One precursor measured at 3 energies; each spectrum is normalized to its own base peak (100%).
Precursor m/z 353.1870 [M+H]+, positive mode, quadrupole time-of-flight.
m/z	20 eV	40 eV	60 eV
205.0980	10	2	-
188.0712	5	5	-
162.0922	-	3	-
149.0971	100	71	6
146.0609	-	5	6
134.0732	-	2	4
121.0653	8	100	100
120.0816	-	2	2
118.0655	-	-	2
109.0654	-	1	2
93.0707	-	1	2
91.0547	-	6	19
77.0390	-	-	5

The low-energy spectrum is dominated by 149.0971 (C10H13O+), the high-energy spectrum by 121.0653 (C8H9O+).
{"formula": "C21H24N2O3", "smiles": "CCC(NC(=O)c1ccc2c(c1)CCN2C(C)=O)c1ccc(OC)cc1"}
